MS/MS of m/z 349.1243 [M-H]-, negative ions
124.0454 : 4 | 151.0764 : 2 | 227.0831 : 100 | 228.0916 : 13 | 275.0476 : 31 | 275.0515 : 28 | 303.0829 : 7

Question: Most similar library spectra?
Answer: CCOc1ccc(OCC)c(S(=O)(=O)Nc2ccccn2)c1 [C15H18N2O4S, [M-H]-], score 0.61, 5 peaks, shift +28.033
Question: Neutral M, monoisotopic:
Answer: 350.1300
Question: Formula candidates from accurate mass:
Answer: C19H24Cl2N2 (-0.2 ppm), C16H25Cl2FN2O (-3.5 ppm), C17H22N2O4S (+4.4 ppm), C12H26ClF2N2O3P (-6.2 ppm); 82 CHNOPSFCl formulas within 10 ppm
Question: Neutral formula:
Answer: C17H22N2O4S
Question: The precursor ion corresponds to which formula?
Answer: C17H21N2O4S-
Question: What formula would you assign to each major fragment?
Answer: 303.0829 C15H15N2O3S-; 275.0515 C13H11N2O3S-
Question: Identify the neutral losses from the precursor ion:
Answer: C2H6O (ethanol) to 303.0829
Question: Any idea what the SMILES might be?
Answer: c1c(C)c(OCC)cc(S(=O)(=O)Nc2ncccc2C)c1OCC
Question: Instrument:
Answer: Bruker timsTOF Pro 2
Question: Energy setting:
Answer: 40 eV
Question: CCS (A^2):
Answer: 182.5
